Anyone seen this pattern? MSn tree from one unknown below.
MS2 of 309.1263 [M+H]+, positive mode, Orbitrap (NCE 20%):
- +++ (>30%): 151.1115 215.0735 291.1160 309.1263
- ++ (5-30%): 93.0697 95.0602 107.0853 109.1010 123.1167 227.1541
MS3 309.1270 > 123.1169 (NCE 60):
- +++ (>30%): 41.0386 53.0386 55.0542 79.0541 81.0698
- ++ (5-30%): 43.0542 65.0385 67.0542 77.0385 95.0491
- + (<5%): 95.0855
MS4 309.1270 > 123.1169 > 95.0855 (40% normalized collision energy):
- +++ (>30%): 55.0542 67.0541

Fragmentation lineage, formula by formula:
C15H21N2O3S+ -(C6H6N2O3S)-> C9H15+ -(C2H4)-> C7H11+
formula: C15H20N2O3S
smiles: c1ccc(NS(=O)(=O)CC23CCC(CC2=O)C3(C)C)nc1
